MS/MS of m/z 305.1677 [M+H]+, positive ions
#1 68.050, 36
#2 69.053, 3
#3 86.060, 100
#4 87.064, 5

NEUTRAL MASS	304.1598
CANDIDATE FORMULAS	C14H22F2N2O3 (+1.9 ppm), C8H23F2N6O2P (+5.3 ppm), C12H22ClFN6 (+8.5 ppm); 26 CHNOPSFCl formulas within 10 ppm
FORMULA	C14H22F2N2O3
PRECURSOR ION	C14H23F2N2O3+
FRAGMENTS	86.060 C4H8NO+; 68.050 C4H6N+
RDBE	4
SMILES	CC(=O)N1CC(O)CC1C(=O)NCC1CCC(F)(F)CC1
INSTRUMENT	Bruker timsTOF Pro 2
COLLISION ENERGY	60 eV
CCS	166.5
